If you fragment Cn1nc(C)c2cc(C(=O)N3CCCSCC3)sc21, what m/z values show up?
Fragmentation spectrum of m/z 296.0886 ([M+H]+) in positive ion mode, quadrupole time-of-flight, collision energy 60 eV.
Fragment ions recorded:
107.061:999 110.006:840[C5H4NS+] 112.022:671[C5H6NS+] 118.053:663 119.060:730 136.022:685[C7H6NS+] 137.019:983 151.033:789[C7H7N2S+]
CCS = 171.8
